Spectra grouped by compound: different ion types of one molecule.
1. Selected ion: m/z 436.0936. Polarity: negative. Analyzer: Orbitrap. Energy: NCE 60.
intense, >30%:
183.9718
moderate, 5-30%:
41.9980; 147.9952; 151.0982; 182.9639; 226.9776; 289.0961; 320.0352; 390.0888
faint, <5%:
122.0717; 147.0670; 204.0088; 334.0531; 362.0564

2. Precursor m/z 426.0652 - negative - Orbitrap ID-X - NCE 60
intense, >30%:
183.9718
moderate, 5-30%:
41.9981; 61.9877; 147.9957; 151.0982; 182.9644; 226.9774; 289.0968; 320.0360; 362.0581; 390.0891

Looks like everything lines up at 391.0954 from 436.0936 as [M+HCOO]-, 391.0958 from 426.0652 as [M+Cl]- neutral.
Suggest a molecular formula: C18H19Cl2N5O
Peak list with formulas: from the [M+HCOO]- precursor, 390.0888 C18H18Cl2N5O-, 226.9776 C9H5Cl2N2O-, 183.9718 C8H4Cl2N-, 151.0982 C7H11N4-, 41.9980 CNO-
Structure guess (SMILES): CCn1cnnc1C1CCN(C(=O)c2cc3c(Cl)c(Cl)ccc3[nH]2)CC1
Which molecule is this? 4,5-dichloro-2-[4-(4-ethyl-4H-1,2,4-triazol-3-yl)piperidine-1-carbonyl]-1H-indole
